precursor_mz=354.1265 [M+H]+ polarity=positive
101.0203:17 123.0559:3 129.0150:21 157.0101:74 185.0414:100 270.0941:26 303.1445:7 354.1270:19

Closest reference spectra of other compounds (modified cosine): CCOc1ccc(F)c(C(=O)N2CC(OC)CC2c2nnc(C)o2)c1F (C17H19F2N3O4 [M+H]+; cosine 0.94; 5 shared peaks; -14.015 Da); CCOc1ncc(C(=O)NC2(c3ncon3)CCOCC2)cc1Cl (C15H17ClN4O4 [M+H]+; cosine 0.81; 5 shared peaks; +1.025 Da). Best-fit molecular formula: C16H17F2N3O4. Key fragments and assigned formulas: 270.0941 C13H14F2NO3+; 185.0414 C9H7F2O2+; 157.0101 C7H3F2O2+; 129.0150 C6H3F2O+; 101.0203 C5H3F2+. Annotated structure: CCOc1ccc(F)c(C(=O)N2CC(O)CC2c2nc(C)no2)c1F. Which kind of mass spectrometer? Bruker timsTOF Pro 2. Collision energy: 20/40/60 eV combined. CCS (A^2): 177.9.
